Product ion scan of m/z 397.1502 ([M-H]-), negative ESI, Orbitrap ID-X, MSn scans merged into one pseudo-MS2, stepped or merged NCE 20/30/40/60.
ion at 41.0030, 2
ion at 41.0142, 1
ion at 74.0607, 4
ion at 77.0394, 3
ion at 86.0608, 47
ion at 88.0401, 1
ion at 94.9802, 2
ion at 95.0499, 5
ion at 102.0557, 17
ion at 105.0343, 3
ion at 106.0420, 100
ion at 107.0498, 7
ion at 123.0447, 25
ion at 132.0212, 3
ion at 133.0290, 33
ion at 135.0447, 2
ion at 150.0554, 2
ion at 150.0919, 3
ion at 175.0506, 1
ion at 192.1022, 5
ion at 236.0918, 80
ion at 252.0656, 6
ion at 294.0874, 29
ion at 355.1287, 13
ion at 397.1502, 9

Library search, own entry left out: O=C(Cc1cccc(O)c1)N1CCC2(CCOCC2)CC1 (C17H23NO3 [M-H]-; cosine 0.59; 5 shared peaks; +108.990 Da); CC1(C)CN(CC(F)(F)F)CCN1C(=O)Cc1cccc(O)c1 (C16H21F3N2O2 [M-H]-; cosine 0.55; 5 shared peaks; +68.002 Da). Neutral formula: C20H22N4O5. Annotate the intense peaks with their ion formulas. 294.0874 C16H12N3O3-, 236.0918 C12H14NO4-, 133.0290 C8H5O2-, 123.0447 C7H7O2-, 86.0608 C4H8NO-. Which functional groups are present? ester, amide, guanidine, benzene ring. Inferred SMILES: CN(C)C(=O)COC(=O)Cc1ccc(OC(=O)c2ccc(N=C(N)N)cc2)cc1. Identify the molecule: Camostat Mesilate.
